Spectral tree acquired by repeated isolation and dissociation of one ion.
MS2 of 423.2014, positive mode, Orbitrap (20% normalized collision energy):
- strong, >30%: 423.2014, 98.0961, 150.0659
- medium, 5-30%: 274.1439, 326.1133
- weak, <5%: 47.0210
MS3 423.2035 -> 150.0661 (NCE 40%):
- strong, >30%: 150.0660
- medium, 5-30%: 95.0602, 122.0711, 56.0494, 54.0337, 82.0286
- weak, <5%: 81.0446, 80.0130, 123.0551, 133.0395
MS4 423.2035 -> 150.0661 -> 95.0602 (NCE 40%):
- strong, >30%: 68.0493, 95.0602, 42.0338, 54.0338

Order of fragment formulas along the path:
C23H27N4O4+ -(C16H19NO3)-> C7H8N3O+ -(C2HNO)-> C5H7N2+
1. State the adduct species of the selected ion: [M+H]+
2. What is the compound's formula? C23H26N4O4
3. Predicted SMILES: c1cc(OCC2CCN(C(=O)CC3COc4ccccc4O3)CC2)nn2cc(C)nc12
